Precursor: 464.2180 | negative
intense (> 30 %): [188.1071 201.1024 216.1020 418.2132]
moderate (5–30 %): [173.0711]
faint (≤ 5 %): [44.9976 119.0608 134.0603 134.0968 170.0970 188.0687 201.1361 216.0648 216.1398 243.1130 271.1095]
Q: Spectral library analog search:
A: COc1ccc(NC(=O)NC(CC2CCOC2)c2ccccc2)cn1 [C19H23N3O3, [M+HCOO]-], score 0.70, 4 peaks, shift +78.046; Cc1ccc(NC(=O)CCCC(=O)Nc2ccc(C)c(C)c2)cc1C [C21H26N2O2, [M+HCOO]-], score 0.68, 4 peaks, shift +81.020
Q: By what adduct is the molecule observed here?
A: [M+HCOO]-
Q: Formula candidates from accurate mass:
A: C16H35ClFN3O6 (-0.1 ppm), C20H38ClN3S2 (+0.5 ppm), C20H30ClN7O (-0.6 ppm), C23H31F2N3S (-2.1 ppm), C25H29N3O3 (-2.6 ppm); 44 CHNOPSFCl formulas within 5 ppm
Q: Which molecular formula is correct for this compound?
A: C25H29N3O3
Q: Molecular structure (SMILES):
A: CC(C)c1ccc(NC(=O)C2CC(=O)N(c3cccc(NC(=O)C4CCC4)c3)C2)cc1
Q: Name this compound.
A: 1-(3-CYCLOBUTANEAMIDOPHENYL)-5-OXO-N-[4-(PROPAN-2-YL)PHENYL]PYRROLIDINE-3-CARBOXAMIDE
Q: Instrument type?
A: Orbitrap ID-X
Q: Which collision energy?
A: NCE 15/20/60 merged
